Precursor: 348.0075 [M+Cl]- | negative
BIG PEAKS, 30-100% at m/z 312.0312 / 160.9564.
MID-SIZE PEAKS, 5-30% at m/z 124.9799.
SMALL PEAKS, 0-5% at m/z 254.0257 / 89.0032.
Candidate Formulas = C6H14F3N3O4S2 (+1.0 ppm), C14H10F3NO2S (-1.1 ppm), C13H13Cl2N3O2 (-1.2 ppm), C7H14ClF2NO8 (+1.6 ppm); 34 CHNOPSFCl formulas within 5 ppm
Formula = C13H13Cl2N3O2
Rdbe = 8
Groups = amide; benzene ring; pyrazole; aryl chloride
Smiles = Cc1cc(NC(=O)COc2ccc(Cl)cc2Cl)n(C)n1
Instrument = Orbitrap ID-X, MSn scans merged into one pseudo-MS2
Collision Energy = merged NCE 15/20/40/60
